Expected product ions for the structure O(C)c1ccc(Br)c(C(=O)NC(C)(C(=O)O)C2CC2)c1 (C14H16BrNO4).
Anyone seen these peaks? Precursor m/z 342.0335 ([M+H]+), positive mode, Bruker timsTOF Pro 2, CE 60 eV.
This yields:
**above 30% of base peak** 78.047 [C6H6+]	154.949 [C6H4Br+]	169.937 [C6H3BrO+]
**5-30%** 108.057 [C7H8O+]	141.943 [C5H3Br+]	156.965 [C6H6Br+]	171.952 [C6H5BrO+]	184.960 [C7H6BrO+]	212.954 [C8H6BrO2+]
**below 5%** 75.022 [C6H3+]	77.040 [C6H5+]	84.082 [C5H10N+]	106.041 [C7H6O+]
